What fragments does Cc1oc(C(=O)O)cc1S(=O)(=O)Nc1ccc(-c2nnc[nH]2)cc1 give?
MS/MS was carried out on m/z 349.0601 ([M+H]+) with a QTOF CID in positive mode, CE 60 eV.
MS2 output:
strong (>30%): 133.064 160.075
medium (5-30%): 106.052 159.067 [C8H7N4+] 105.045
weak (<5%): 132.056 79.042 92.050 [C6H6N+]
